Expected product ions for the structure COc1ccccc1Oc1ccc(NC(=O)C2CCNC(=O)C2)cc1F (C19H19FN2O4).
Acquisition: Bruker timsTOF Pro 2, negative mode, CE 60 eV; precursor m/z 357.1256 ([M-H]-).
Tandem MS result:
Tall [above 30% of base peak]:
152.0154 125.0277
Medium [5-30%]:
124.0195 104.0144 76.0196
Short [below 5%]:
224.0347 197.0494 177.0236 136.0203 96.0252
CCS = 193.4
